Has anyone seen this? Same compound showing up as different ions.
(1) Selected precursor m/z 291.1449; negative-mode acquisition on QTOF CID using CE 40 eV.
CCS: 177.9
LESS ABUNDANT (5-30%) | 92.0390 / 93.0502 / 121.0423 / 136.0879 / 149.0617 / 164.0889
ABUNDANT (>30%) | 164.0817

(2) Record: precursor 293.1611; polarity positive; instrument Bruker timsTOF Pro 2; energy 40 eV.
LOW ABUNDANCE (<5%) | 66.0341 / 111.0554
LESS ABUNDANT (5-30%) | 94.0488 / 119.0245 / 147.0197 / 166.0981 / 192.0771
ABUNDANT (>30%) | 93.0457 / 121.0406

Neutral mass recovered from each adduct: 292.1522 from 291.1449 as [M-H]-; 292.1538 from 293.1611 as [M+H]+.
{"formula": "C14H20N4O3", "fragments": "from the [M+H]+ precursor, 192.0771 C9H10N3O2+, 166.0981 C8H12N3O+, 121.0406 C6H5N2O+, 119.0245 C6H3N2O+, 93.0457 C5H5N2+", "smiles": "CN(C)C(=O)c1cc(NC(=O)NC2(C)CCOC2)ccn1"}
